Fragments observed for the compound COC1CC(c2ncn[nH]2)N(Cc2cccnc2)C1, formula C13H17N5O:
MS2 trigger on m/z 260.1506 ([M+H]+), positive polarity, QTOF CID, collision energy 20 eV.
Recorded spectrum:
S, >30%: m/z 167.093 [C7H11N4O+] 191.118 [C11H15N2O+]
M, 5-30%: m/z 260.151 [C13H18N5O+] 94.066 [C6H8N+] 135.067 [C6H7N4+] 159.092 [C10H11N2+] 92.050 [C6H6N+]
W, <5%: m/z 228.125 [C12H14N5+]
CCS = 157.0
